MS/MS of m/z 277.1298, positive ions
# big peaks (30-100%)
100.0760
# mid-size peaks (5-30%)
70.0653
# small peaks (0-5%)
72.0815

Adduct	[M+H]+
Formula	C13H16N4O3
Diagnostic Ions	100.0760 = methylene-morpholinium
Smiles	O=C(CN1CCOCC1)Nc1ccc2[nH]c(=O)[nH]c2c1
Instrument	Bruker timsTOF Pro 2
Collision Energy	40 eV
Ccs	170.6
